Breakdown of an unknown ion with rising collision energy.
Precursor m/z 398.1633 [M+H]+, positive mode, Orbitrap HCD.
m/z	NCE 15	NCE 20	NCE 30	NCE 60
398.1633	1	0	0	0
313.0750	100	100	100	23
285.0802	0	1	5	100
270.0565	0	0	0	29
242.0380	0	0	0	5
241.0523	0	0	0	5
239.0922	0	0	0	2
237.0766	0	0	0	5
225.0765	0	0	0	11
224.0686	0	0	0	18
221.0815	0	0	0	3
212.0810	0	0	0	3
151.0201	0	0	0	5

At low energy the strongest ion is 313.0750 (C15H13N4O2S+), but at high energy 285.0802 (C14H13N4OS+) outgrows it.
- Deduce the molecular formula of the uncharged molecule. C20H23N5O2S
- Structure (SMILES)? COc1ccccc1-n1ncc2c(C)nnc(SCC(=O)N3CCCCC3)c21
